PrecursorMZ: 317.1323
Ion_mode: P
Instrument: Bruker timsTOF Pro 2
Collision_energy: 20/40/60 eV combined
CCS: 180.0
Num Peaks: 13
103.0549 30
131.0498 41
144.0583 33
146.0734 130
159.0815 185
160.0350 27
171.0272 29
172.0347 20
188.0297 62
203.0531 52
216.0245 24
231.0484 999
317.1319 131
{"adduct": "[M+H]+", "formula": "C17H20N2O2S", "smiles": "O=C(c1cc(-c2ccc(OC)cc2)c(C)s1)N1CCC(N)C1", "name": "1-[4-(4-methoxyphenyl)-5-methylthiophene-2-carbonyl]pyrrolidin-3-amine"}
